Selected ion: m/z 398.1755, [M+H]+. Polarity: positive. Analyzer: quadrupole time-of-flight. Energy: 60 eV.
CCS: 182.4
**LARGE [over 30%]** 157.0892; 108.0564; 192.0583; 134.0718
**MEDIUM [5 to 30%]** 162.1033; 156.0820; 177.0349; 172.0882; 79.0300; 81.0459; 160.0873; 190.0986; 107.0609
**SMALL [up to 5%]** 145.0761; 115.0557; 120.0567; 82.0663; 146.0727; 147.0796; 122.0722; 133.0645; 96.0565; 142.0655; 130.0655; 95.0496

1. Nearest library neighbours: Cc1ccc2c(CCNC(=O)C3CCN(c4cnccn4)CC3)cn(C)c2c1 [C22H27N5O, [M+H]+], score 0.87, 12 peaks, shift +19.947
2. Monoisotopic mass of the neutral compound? 397.1669
3. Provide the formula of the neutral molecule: C21H24ClN5O
4. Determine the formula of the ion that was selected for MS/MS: C21H25ClN5O+
5. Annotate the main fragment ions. 192.0583 C11H11ClN+; 162.1033 C9H12N3+; 160.0873 C9H10N3+; 157.0892 C11H11N+; 156.0820 C11H10N+; 134.0718 C7H8N3+; 108.0564 C5H6N3+; 81.0459 C4H5N2+
6. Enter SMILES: C(CNC(=O)C1CCN(c2cnccn2)CC1)c1cn(C)c2cc(Cl)ccc12
7. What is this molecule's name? N-[2-(6-chloro-1-methyl-1H-indol-3-yl)ethyl]-1-(pyrazin-2-yl)piperidine-4-carboxamide
